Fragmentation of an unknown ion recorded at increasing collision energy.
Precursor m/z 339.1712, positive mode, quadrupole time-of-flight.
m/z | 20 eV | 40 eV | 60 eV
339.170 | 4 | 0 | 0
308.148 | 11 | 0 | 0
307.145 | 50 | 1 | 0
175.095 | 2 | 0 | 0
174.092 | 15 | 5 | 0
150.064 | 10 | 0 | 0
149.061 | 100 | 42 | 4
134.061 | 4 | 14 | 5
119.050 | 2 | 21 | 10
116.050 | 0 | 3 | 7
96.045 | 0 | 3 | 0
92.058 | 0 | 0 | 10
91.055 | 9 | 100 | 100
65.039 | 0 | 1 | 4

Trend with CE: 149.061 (C9H9O2+) dominant early, 91.055 (C7H7+) dominant late.
{"adduct": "[M+H]+", "fragments": "307.145 C19H19N2O2+, 174.092 C11H12NO+, 149.061 C9H9O2+, 134.061 C8H8NO+, 119.050 C8H7O+, 91.055 C7H7+", "formula": "C20H22N2O3", "smiles": "C1(NC(=O)c2ccccc2COC)CC(=O)N(Cc2ccccc2)C1"}
